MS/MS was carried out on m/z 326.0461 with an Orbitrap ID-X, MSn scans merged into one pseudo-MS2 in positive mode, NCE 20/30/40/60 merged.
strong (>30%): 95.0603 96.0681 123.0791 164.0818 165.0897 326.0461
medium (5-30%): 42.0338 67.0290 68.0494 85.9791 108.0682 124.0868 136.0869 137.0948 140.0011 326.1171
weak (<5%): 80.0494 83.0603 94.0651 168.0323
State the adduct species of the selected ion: [M+H]+. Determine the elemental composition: C14H13Cl2N3O2. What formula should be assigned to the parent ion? C14H14Cl2N3O2+. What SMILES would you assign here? Cc1cc(C)nc(NC(=O)COc2ccc(Cl)cc2Cl)n1.
